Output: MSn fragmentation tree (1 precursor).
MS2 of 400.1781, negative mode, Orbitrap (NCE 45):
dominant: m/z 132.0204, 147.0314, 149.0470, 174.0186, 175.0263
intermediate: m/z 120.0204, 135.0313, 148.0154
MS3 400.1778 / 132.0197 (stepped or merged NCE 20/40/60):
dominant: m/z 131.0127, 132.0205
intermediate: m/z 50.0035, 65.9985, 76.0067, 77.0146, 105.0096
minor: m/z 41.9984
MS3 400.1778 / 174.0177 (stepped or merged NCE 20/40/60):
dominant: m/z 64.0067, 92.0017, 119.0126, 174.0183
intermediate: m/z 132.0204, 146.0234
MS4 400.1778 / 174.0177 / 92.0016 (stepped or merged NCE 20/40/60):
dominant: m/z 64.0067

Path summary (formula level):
C23H22N5O2-, minus C17H20N2O gives C6H2N3O-
C23H22N5O2-, minus C16H20N gives C7H2N4O2-
Question: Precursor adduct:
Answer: [M-H]-
Question: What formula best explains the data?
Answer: C23H23N5O2
Question: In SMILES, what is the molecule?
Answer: O=C(Cn1ncc2c(=O)[nH]cnc21)NC(CCCc1ccccc1)c1ccccc1
